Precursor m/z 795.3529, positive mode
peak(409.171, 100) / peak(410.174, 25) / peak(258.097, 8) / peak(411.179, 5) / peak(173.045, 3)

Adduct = [2M+Na]+
Neutral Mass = 386.1815
Formula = C17H22N8O3
Instrument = Bruker timsTOF Pro 2
Collision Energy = 40 eV
Ccs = 274.0
